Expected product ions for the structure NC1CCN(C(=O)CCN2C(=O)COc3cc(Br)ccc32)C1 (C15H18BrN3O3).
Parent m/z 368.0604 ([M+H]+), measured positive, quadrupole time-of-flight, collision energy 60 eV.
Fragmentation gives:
strong (>30%): 184.960 [C7H6BrO+] 211.971 [C8H7BrNO+]
medium (5-30%): 87.092 [C4H11N2+] 105.059 [C7H7N+] 133.053 [C8H7NO+] 154.950 [C6H4Br+] 156.966 [C6H6Br+]
weak (<5%): 78.047 [C6H6+] 104.051 [C7H6N+] 142.950 [C5H4Br+] 174.056 [C10H8NO2+]
